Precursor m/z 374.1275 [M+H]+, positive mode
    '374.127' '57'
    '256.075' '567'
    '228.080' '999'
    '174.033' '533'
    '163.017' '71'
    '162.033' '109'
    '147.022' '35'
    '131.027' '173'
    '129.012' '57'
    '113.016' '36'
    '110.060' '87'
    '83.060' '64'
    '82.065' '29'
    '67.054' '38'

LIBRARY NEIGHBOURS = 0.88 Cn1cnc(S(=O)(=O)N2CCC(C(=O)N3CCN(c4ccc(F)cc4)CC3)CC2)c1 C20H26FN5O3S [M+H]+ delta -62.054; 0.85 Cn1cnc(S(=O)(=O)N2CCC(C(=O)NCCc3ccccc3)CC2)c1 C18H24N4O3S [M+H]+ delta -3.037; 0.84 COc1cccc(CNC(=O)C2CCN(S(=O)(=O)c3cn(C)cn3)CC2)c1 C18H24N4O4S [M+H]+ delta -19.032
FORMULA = C17H19N5O3S
PRECURSOR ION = C17H20N5O3S+
FRAGMENTS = 256.075 C10H14N3O3S+; 228.080 C9H14N3O2S+; 174.033 C5H8N3O2S+; 162.033 C4H8N3O2S+; 129.012 C4H5N2OS+; 110.060 C6H8NO+; 83.060 C4H7N2+; 67.054 C5H7+
SMILES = c1ccc(C#N)cc1NC(=O)C1CCN(S(=O)(=O)c2cn(C)cn2)CC1
INSTRUMENT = Orbitrap ID-X
COLLISION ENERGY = NCE 30
